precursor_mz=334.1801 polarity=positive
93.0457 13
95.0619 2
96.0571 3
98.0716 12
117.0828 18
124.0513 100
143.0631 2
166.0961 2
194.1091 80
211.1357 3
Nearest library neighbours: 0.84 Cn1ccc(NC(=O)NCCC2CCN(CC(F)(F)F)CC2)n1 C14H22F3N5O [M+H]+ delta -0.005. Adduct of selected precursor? [M+H]+. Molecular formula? C15H20FN7O. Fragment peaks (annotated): 194.1091 C10H13FN3+, 124.0513 C5H6N3O+, 117.0828 C5H10FN2+. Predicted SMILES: Cn1ccc(NC(=O)NCC2CC(F)CN2Cc2cncnc2)n1. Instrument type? Bruker timsTOF Pro 2. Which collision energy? 40 eV. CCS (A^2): 176.8.
